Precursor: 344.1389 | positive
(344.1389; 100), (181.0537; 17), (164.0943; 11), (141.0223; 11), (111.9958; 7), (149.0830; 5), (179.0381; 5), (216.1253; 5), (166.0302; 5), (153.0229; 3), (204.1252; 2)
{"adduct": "[M+H]+", "formula": "C16H18ClN7", "fragments": "181.0537 C9H10ClN2+, 179.0381 C9H8ClN2+, 149.0830 C7H9N4+, 141.0223 C6H6ClN2+, 111.9958 C5H3ClN+", "groups": "pyridine; pyrrolidine; aryl chloride", "smiles": "CCc1nnc2ccc(NC3CCN(c4ncccc4Cl)C3)nn12", "instrument": "Bruker timsTOF Pro 2", "collision_energy": "20/40/60 eV combined", "ccs": "182.7"}
